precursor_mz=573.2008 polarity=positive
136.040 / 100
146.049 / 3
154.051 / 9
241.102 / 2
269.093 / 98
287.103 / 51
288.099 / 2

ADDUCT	[2M+H]+
FORMULA	C15H14N2O4
FRAGMENTS	287.103 C15H15N2O4+, 269.093 C15H13N2O3+, 136.040 C7H6NO2+
SMILES	O=C(O)Cc1ccccc1NC(=O)c1coc(C2CC2)n1
NAME	2-[2-(2-cyclopropyl-1,3-oxazole-4-amido)phenyl]acetic acid
INSTRUMENT	Bruker timsTOF Pro 2
COLLISION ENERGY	40 eV
CCS	221.5
